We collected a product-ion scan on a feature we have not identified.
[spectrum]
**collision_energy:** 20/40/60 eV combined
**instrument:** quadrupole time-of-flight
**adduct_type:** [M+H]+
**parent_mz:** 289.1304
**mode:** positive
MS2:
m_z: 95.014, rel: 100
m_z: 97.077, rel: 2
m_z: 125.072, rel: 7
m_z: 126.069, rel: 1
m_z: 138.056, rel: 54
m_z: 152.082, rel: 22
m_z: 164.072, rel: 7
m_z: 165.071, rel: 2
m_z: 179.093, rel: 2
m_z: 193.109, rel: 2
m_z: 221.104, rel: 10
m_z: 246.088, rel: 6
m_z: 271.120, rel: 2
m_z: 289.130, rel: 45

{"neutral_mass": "288.1222", "formula": "C14H16N4O3", "groups": "amide, aniline nitrogen, piperazine, furan", "smiles": "Cn1ccnc(N2CCN(C(=O)c3ccco3)CC2)c1=O", "name": "3-[4-(furan-2-carbonyl)piperazin-1-yl]-1-methyl-1,2-dihydropyrazin-2-one"}
